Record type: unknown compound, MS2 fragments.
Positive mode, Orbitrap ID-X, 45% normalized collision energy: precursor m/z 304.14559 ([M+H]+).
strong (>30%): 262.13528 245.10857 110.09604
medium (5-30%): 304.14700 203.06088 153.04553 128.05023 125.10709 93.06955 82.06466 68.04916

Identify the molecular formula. C16H18FN3O2. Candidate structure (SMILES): CC(=O)N1CC2CC(C)N(c3nc4ccc(F)cc4o3)C2C1.
